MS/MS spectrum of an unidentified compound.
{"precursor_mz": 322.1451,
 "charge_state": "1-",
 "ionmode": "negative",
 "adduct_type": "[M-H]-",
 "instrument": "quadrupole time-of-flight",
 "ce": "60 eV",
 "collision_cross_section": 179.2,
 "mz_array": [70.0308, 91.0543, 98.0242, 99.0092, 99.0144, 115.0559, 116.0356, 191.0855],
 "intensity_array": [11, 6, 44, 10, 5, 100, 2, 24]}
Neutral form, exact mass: 323.1521. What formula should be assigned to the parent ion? C20H20NO3-. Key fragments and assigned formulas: 191.0855 C15H11-; 115.0559 C9H7-; 99.0092 C4H3O3-; 98.0242 C4H4NO2-; 70.0308 C3H4NO-. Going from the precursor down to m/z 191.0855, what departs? C5H9NO3. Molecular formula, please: C20H21NO3. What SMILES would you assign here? O=C(O)CCC(=O)N1CCc2ccccc2C1Cc1ccccc1. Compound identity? 4-(1-benzyl-1,2,3,4-tetrahydroisoquinolin-2-yl)-4-oxobutanoic acid.
